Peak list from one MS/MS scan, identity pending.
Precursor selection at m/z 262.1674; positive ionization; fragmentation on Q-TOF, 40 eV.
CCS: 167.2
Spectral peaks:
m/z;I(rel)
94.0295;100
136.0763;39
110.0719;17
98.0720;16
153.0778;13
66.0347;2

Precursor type [M+H]+; M(neutral) = 262.1674 - 1.0073 = 261.1601 Da.
We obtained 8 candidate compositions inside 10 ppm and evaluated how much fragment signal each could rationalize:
C10H20FN5O2 +0.1 ppm, 100%
C11H24N3O2P -1.9 ppm, 26%
C13H19N5O +4.5 ppm, 100%
C10H23N5OS -8.5 ppm, 19%
Rather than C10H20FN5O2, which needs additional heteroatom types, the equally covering C13H19N5O is selected (+4.5 ppm, RDBE 7).
Identify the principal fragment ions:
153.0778 C6H9N4O+, loss of C7H11N
136.0763 C8H10NO+, loss of C5H10N4
110.0719 C5H8N3+, loss of C8H12N2O
98.0720 C4H8N3+, loss of C9H12N2O
94.0295 C5H4NO+, loss of C8H16N4
The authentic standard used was N-[(4,5-dimethyl-4H-1,2,4-triazol-3-yl)methyl]-1-(propan-2-yl)-1H-pyrrole-2-carboxamide, C13H19N5O, SMILES Cc1nnc(CNC(=O)c2cccn2C(C)C)n1C.
